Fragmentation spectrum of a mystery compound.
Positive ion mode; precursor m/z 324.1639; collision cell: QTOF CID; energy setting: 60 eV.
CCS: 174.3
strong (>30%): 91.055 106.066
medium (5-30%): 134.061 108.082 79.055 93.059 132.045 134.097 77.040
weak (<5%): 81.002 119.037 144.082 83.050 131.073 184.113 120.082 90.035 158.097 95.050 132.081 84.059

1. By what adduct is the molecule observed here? [M+H]+
2. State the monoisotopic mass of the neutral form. 323.1555
3. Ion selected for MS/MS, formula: C17H26NO3S+
4. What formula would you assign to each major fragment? 134.061 C8H8NO+; 106.066 C7H8N+; 91.055 C7H7+
5. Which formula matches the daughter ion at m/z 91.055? C7H7+
6. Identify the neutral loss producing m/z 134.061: C9H18O2S
7. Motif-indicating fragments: 77.040 = phenyl
8. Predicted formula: C17H25NO3S
9. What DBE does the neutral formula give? 6
10. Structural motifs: amide, benzene ring
11. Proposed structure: Cc1ccccc1N(C(=O)CC1(CS(C)(=O)=O)CC1)C(C)C
12. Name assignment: 2-[1-(methanesulfonylmethyl)cyclopropyl]-N-(2-methylphenyl)-N-(propan-2-yl)acetamide
